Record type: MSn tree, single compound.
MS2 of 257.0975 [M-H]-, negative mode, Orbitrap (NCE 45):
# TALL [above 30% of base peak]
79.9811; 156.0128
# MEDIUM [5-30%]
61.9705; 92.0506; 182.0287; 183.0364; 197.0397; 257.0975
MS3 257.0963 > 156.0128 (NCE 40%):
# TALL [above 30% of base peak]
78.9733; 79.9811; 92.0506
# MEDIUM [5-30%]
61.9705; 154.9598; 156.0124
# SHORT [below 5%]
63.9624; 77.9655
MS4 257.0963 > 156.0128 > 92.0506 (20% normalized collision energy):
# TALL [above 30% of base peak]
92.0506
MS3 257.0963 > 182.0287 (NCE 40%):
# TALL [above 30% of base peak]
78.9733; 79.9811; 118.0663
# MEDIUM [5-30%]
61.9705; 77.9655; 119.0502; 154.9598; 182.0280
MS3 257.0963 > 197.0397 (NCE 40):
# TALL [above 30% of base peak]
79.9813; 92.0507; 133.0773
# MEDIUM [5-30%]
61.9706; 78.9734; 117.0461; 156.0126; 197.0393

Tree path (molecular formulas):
C11H17N2O3S- -(C5H11NO)-> C6H6NO2S-
C11H17N2O3S- -(C3H9NO)-> C8H8NO2S-
C11H17N2O3S- -(C3H8O)-> C8H9N2O2S-
Formula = C11H18N2O3S
Smiles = CC(O)CNC(C)c1cccc(S(N)(=O)=O)c1
